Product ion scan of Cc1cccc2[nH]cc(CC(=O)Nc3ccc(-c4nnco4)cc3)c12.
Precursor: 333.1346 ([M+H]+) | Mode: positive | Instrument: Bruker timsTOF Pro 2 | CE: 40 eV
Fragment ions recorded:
117.0702 23
120.0450 211 C7H6NO+
131.0735 22 C9H9N+
143.0742 37 C10H9N+
144.0814 999 C10H10N+
145.0400 21 C8H5N2O+
146.0241 228
146.0970 31 C10H12N+
162.0667 67 C8H8N3O+
188.0462 207 C9H6N3O2+
CCS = 185.6
